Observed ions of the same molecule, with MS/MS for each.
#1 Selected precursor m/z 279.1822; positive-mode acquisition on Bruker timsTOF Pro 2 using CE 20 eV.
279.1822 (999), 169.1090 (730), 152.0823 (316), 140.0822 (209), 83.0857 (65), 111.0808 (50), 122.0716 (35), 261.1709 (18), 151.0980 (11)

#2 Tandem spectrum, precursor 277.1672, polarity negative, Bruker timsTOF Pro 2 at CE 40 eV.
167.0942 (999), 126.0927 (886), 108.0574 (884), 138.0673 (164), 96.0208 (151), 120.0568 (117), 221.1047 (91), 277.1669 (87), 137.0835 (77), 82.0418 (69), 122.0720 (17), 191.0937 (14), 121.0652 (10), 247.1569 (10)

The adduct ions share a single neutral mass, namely 278.1749 from 279.1822 as [M+H]+, 278.1745 from 277.1672 as [M-H]-.
{"formula": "C14H22N4O2", "fragments": "from the [M+H]+ precursor, 169.1090 C7H13N4O+; 152.0823 C7H10N3O+; 140.0822 C6H10N3O+; 111.0808 C7H11O+; 83.0857 C6H11+", "smiles": "[nH]1ncnc1C1OCCC1CNC(=O)C1CC(C)(C)C1", "name": "3,3-dimethyl-N-{[(2S,3S)-2-(1H-1,2,4-triazol-5-yl)oxolan-3-yl]methyl}cyclobutane-1-carboxamide"}
